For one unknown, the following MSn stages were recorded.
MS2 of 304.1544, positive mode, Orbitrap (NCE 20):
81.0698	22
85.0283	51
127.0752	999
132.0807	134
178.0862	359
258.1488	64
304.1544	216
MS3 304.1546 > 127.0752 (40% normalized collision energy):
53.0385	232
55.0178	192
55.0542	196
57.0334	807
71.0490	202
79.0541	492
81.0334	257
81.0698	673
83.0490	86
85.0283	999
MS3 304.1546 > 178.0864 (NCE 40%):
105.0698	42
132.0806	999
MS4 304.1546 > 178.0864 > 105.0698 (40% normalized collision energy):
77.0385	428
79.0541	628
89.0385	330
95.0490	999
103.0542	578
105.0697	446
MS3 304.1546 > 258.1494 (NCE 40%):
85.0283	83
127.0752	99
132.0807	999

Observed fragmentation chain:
C17H22NO4+ -(C10H11NO2)-> C7H11O2+
C17H22NO4+ -(C7H10O2)-> C10H12NO2+ -(C2H3NO2)-> C8H9+
C17H22NO4+ -(CH2O2)-> C16H20NO2+
Question: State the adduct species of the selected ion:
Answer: [M+H]+
Question: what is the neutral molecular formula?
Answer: C17H21NO4
Question: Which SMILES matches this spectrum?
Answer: O=C(O)C1c2ccccc2CCN1C(=O)CCC1CCCO1
